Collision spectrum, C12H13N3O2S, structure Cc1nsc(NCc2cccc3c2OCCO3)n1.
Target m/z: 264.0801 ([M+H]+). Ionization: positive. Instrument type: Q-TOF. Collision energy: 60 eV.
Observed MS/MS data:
strong (>30%): 77.039 [C6H5+] 105.034 [C7H5O+]
medium (5-30%): 65.039 [C5H5+] 91.054 [C7H7+] 93.070 [C7H9+] 103.054 [C8H7+] 123.044 [C7H7O2+] 149.060 [C9H9O2+]
weak (<5%): 95.049 [C6H7O+] 107.049 [C7H7O+] 121.064 [C8H9O+] 131.048 [C9H7O+]
